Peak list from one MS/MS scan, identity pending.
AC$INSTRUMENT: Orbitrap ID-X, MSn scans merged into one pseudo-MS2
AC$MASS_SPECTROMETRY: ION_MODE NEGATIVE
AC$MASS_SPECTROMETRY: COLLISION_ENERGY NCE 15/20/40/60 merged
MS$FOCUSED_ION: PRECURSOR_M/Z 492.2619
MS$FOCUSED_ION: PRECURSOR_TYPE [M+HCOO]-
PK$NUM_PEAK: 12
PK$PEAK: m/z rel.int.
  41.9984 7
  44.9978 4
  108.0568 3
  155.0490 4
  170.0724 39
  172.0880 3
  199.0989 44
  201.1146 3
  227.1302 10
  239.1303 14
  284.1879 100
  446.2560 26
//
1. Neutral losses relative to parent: CH2O2 (formic acid from the adduct) to 446.2560
2. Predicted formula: C26H33N5O2
3. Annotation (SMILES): CCOc1ccc(CC(=O)N2CCC3(CC2)Nc2cccnc2N=C3NC2CCCC2)cc1
4. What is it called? 1-[3'-(CYCLOPENTYLAMINO)-1'H-SPIRO[PIPERIDINE-4,2'-PYRIDO[2,3-B]PYRAZIN]-1-YL]-2-(4-ETHOXYPHENYL)ETHAN-1-ONE
